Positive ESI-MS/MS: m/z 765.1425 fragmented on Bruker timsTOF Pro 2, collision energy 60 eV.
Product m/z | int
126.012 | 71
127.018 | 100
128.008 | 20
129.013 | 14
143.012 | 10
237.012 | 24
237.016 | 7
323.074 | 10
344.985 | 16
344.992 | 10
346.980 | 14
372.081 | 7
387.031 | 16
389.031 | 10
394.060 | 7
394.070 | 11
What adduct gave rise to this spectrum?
[2M+Na]+
Monoisotopic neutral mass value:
371.0762
What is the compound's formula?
C18H17N3O2S2
Canonical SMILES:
Cc1cccc(NC(=O)Cc2nc3sc4c(c3c(=O)[nH]2)CCCS4)c1
Library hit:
N-(3-methylphenyl)-2-{3-oxo-8,10-dithia-4,6-diazatricyclo[7.4.0.0,2,7]trideca-1(9),2(7),5-trien-5-yl}acetamide
